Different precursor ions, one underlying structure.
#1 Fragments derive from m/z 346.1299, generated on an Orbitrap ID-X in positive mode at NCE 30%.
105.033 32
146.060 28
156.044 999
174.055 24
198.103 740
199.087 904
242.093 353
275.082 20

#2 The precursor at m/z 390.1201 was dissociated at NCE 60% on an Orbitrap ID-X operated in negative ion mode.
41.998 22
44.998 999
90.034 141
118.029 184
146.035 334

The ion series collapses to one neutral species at 345.1226 from 346.1299 as [M+H]+; 345.1219 from 390.1201 as [M+HCOO]-.
1. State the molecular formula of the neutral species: C19H15N5O2
2. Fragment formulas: from the [M+H]+ precursor, 199.087 C12H11N2O+; 156.044 C10H6NO+; 105.033 C7H5O+
3. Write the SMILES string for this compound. O=C(NCCn1nnc2ccccc2c1=O)c1ccc2ncccc2c1
